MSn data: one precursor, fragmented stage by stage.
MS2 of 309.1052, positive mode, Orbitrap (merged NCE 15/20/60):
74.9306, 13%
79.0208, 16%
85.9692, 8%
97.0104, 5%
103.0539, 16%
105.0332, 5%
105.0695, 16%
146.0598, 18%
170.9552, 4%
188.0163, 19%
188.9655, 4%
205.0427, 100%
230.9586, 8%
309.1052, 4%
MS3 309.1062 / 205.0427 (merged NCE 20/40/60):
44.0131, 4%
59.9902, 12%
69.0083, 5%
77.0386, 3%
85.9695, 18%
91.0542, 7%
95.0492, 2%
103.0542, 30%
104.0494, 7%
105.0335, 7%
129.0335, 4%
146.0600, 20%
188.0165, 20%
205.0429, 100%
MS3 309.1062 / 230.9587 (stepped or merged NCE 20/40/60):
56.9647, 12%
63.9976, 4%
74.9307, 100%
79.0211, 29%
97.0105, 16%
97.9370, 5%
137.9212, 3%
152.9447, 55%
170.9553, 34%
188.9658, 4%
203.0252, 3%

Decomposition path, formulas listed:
C18H17N2OS+, minus C8H8 gives C10H9N2OS+
{"adduct": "[M+H]+", "formula": "C18H16N2OS", "smiles": "CC(Sc1nc(=O)cc(-c2ccccc2)[nH]1)c1ccccc1"}
